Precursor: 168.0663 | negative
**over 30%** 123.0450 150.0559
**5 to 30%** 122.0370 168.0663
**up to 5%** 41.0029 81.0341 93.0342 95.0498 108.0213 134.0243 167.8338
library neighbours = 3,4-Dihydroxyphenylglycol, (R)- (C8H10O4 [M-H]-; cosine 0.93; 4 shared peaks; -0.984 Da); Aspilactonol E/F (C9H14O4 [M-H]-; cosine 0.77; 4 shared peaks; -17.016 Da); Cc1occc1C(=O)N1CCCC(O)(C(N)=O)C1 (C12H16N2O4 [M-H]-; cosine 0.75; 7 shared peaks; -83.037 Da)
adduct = [M-H]-
candidate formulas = C6H13F2NS (-0.6 ppm), C8H11NO3 (-1.9 ppm)
formula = C8H11NO3
neutral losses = H2O (water) to 150.0559
np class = Alkaloids / Tyrosine alkaloids / Phenylethylamines
name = norepinephrine
smiles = NCC(O)c1ccc(O)c(O)c1
reported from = Vicia faba, Portulaca oleracea and 2 more
instrument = Orbitrap ID-X
collision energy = NCE 20/30/60 merged
